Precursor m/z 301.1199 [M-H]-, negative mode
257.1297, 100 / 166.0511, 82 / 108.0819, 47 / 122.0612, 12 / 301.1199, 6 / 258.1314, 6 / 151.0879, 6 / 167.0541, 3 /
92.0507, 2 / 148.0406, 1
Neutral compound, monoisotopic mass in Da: 302.1267
Which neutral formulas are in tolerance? C16H18N2O4 (+1.7 ppm), C8H23ClN6O2S (-6.6 ppm), C16H18F4O (-7.3 ppm), C12H24ClFO5 (-8.1 ppm), C10H23ClN2O6 (+9.0 ppm); 41 CHNOPSFCl formulas within 10 ppm
What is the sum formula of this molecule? C16H18N2O4
Exercise: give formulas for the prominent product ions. 257.1297 C15H17N2O2-; 166.0511 C8H8NO3-; 151.0879 C8H11N2O-; 122.0612 C7H8NO-; 108.0819 C7H10N-
So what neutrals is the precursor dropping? CO2 (carbon dioxide) to 257.1297
Compound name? 5-[2-(propan-2-yl)-1H-pyrrole-3-carbonyl]-4H,5H,6H,7H-furo[3,2-c]pyridine-4-carboxylic acid
Translate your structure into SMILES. o1ccc2c1CCN(C(=O)c1cc[nH]c1C(C)C)C2C(=O)O
Instrument: Bruker timsTOF Pro 2
Collision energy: 20/40/60 eV combined
CCS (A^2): 181.2
